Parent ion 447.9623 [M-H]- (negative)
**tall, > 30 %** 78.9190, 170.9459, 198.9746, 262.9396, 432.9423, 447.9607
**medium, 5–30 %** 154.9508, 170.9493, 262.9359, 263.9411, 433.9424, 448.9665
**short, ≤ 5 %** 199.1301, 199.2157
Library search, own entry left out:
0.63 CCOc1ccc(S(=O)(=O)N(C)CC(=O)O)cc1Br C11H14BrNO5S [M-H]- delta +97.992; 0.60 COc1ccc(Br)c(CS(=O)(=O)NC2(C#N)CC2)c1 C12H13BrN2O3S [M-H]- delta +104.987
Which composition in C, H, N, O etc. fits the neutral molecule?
C16H17BrClNO5S
Which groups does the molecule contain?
methoxy, aniline nitrogen, sulfonamide, benzene ring, aryl chloride, aryl bromide
Deduced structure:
O(C)c1cc(OC)c(Cl)cc1NS(=O)(=O)c1cc(Br)ccc1OCC
Which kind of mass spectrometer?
Bruker timsTOF Pro 2
Which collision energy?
stepped 20/40/60 eV
CCS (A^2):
186.8
